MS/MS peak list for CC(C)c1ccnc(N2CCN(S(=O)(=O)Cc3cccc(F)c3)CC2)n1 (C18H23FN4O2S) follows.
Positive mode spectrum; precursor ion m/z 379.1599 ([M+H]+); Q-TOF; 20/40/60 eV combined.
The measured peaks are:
83.0301 : 0.06; 109.0459 : 0.84; 123.0805 : 0.04; 138.1038 : 0.30; 149.0958 : 0.02; 150.1036 : 0.03
164.1196 : 0.13; 205.1462 : 0.12; 315.1989 : 0.10; 379.1606 : 1.00
